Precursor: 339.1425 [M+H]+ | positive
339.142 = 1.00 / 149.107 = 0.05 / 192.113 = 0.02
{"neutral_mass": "338.1354", "candidate_formulas": "C18H23FO3S (+0.1 ppm), C16H17F3N4O (-0.7 ppm), C14H22N6S2 (+1.4 ppm), C18H21ClF2N2 (-2.7 ppm), C9H14F4N10 (+3.9 ppm); 29 CHNOPSFCl formulas within 5 ppm", "formula": "C16H17F3N4O", "fragments": "149.107 C9H13N2+", "groups": "amide, pyridine, piperidine, imidazole, trifluoromethyl", "smiles": "O=C(c1ncccc1C(F)(F)F)N1CCC(Cc2ncc[nH]2)CC1", "instrument": "Orbitrap ID-X", "collision_energy": "NCE 20"}
